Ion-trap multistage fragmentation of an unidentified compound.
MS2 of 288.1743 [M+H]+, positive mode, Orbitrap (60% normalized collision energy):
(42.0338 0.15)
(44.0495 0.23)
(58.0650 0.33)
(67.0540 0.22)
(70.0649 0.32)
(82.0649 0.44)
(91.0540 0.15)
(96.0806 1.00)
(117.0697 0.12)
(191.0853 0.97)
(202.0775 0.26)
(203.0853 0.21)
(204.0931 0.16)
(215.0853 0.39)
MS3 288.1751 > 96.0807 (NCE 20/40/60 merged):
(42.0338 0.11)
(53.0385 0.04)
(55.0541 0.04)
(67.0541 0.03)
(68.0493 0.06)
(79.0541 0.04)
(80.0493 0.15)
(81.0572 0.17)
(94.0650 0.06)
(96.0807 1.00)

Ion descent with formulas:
C21H22N+ -(C15H12)-> C6H10N+
formula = C21H21N
smiles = CN1CCC(=C2c3ccccc3C=Cc3ccccc32)CC1
name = Cyproheptadine
